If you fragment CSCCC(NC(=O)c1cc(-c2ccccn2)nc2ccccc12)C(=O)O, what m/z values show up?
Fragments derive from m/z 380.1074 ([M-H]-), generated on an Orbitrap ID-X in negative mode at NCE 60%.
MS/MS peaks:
205.0764 <100%> C14H9N2-
46.9955 <91%> CH3S-
223.0870 <22%>
204.0686 <19%>
207.0921 <15%> C14H11N2-
234.1033 <8%> C15H12N3-
183.0559 <7%> C11H7N2O-
128.0498 <6%>
41.9980 <5%> CNO-
159.0640 <4%>
209.0719 <3%> C13H9N2O-
182.0481 <3%> C11H6N2O-
